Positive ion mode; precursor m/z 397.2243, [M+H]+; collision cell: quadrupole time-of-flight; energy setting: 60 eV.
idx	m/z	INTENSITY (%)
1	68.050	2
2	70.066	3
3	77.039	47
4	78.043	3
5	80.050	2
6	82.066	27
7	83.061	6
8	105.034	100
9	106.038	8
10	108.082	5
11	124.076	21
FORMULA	C22H28N4O3
DIAGNOSTIC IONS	105.034 = benzoyl, 77.039 = phenyl, 70.066 = pyrrolinium (proline/pyrrolidine immonium)
SMILES	C(NC(=O)C(C)c1c(C)noc1C)C1CN(C(=O)c2ccccc2)C2CCN1C2
